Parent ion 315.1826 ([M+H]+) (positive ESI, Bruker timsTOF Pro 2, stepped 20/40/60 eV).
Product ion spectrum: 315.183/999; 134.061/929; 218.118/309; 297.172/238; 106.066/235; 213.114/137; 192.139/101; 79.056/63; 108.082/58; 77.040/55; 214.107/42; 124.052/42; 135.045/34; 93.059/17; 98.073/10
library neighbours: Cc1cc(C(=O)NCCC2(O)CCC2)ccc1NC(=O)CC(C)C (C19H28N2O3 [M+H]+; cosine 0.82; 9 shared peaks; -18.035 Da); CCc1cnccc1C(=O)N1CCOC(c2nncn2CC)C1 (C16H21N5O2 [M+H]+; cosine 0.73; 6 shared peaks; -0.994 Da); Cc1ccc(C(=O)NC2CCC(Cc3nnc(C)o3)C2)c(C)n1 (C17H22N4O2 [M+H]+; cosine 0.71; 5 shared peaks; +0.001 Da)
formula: C17H22N4O2
smiles: Cc1cc(NC(=O)c2ccc(NC(=O)CC(C)C)c(C)c2)[nH]n1
name: 3-methyl-N-(3-methyl-1H-pyrazol-5-yl)-4-(3-methylbutanamido)benzamide
